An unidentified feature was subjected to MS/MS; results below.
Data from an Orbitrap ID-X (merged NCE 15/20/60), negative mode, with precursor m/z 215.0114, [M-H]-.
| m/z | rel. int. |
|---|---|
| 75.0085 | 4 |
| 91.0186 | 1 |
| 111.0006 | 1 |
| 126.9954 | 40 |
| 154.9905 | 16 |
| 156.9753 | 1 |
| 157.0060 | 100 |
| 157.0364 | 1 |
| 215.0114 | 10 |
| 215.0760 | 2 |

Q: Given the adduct [M-H]-, what is the neutral mass? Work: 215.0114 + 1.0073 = 216.0187 Da.
The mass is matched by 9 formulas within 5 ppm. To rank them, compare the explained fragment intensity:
C8H9O5P -0.4 ppm, 99%
C9H9ClO4 -1.2 ppm, 99%
C6H11F2O2PS +0.6 ppm, 86%
While C9H9ClO4 and C8H9O5P explain an equal share of the peaks, the assignment goes to C9H9ClO4 (-1.2 ppm, RDBE 5).
Peak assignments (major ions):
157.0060 C7H6ClO2-, loss of C2H2O2
154.9905 C7H4ClO2-, loss of acetic acid (C2H4O2)
126.9954 C6H4ClO-, loss of C3H4O3
75.0085 C2H3O3-, loss of C7H5ClO
Fragmentation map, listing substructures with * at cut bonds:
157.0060 *Oc1ccc(Cl)cc1CO
154.9905 *Oc1ccc(Cl)cc1CO
126.9954 *Oc1ccc(Cl)cc1*
75.0085 *OCC(=O)O
Answer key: Cloxyfonac (C9H9ClO4); SMILES O=C(O)COc1ccc(Cl)cc1CO
